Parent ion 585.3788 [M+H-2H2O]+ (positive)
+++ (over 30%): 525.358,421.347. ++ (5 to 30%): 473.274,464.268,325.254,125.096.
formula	C35H56O9
fragments	525.358 C33H49O5+; 421.347 C30H45O+; 325.254 C23H33O+; 125.096 C8H13O+
neutral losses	C2H4O2 (acetic acid) to 525.358
class	Triterpenoids
np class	Terpenoids; Triterpenoids; Dammarane and Protostane triterpenoids
smiles	C=C(C)C(O)CCC(C)(O)C1(O)CCC2(C)C1C(OC(C)=O)CC1C3(C)CCC(OC(=O)CC(=O)O)C(C)(C)C3CCC12C
reported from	Betula pendula
instrument	Orbitrap ID-X
collision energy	NCE 20%
